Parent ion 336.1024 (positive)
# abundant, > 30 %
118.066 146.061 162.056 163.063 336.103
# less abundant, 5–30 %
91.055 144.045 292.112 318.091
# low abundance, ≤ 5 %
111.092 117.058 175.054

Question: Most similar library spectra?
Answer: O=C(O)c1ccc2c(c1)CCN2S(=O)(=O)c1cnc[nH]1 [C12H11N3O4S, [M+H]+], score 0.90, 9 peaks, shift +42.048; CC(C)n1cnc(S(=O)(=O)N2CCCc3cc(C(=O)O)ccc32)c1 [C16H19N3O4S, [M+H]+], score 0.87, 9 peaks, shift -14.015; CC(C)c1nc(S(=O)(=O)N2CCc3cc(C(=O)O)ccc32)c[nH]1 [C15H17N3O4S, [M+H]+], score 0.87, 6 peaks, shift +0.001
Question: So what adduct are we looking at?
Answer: [M+H]+
Question: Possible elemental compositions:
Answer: C8H14F5N7S (-0.1 ppm), C15H17N3O4S (+3.4 ppm), C14H19ClFNO5 (+4.6 ppm), C10H17F4N3O3S (+7.3 ppm); 79 CHNOPSFCl formulas within 10 ppm
Question: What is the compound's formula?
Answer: C15H17N3O4S
Question: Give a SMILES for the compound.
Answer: OC(=O)c1ccc2c(c1)CCN2S(=O)(=O)c1cn(CC)c(C)n1
Question: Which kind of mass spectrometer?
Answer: Bruker timsTOF Pro 2
Question: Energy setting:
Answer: stepped 20/40/60 eV
Question: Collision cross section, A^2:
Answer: 177.6
